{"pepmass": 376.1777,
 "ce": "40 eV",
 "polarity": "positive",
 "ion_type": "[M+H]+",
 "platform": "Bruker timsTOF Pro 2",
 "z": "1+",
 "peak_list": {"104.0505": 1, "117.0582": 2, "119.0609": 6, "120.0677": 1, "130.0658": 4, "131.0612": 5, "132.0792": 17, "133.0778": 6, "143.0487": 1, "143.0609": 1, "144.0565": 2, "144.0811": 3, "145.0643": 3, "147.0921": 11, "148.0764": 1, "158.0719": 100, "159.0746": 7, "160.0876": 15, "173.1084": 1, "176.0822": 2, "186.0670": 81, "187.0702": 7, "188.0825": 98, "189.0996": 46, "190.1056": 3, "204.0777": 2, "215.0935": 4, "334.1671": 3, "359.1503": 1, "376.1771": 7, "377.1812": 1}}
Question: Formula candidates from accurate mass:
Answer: C21H21N5O2 (+2.4 ppm), C12H28Cl2FN7O (-3.2 ppm), C17H27ClFN3O3 (-5.5 ppm), C19H20F3N5 (+8.9 ppm); 72 CHNOPSFCl formulas within 10 ppm
Question: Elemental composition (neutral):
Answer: C21H21N5O2
Question: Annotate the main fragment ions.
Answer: 188.0825 C10H10N3O+; 186.0670 C10H8N3O+; 160.0876 C9H10N3+; 158.0719 C9H8N3+; 147.0921 C9H11N2+; 133.0778 C8H9N2+; 131.0612 C8H7N2+; 119.0609 C7H7N2+
Question: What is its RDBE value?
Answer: 14
Question: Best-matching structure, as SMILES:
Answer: c1c(-c2cncc(C(=O)N3CCc4c(cccc4NC(C)=O)C3)c2)cnn1C
